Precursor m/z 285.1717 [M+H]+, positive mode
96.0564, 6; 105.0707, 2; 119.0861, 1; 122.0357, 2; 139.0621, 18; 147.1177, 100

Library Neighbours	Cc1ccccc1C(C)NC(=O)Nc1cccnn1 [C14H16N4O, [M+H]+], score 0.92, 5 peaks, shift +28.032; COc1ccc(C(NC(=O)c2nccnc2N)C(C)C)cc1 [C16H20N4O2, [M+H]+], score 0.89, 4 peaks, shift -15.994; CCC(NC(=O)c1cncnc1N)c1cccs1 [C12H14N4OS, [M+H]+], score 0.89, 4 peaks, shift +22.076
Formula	C16H20N4O
Groups	urea, benzene ring
Name	3-{1-[4-(propan-2-yl)phenyl]ethyl}-1-(pyridazin-3-yl)urea
Smiles	O=C(Nc1cccnn1)NC(C)c1ccc(C(C)C)cc1
Instrument	Bruker timsTOF Pro 2
Collision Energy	20 eV
Ccs	168.4
